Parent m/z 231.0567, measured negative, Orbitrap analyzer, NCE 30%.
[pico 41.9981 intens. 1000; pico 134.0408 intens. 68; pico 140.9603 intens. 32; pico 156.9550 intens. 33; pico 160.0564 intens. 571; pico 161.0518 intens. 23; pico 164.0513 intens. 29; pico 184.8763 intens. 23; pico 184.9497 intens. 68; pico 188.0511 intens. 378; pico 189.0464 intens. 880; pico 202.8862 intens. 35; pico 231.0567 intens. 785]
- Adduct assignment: [M-H]-
- Candidate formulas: C9H13ClF4 (-0.9 ppm), C7H9F5N2O (+2.0 ppm), C12H9FN2O2 (-3.6 ppm), C7H12N4O3S (+4.2 ppm); 6 CHNOPSFCl formulas within 5 ppm
- Suggest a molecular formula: C12H9FN2O2
- Neutral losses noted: CHNO (isocyanic acid) to 188.0511
- What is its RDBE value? 9
- Chemical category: Organoheterocyclic compounds > Indoles and derivatives > Indoles
- Structural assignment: O=C1CC(c2c[nH]c3ccc(F)cc23)C(=O)N1
